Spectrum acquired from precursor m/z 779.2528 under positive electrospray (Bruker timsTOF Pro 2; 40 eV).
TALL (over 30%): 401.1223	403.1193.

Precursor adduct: [2M+Na]+. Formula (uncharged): C17H22ClF3N2O2.
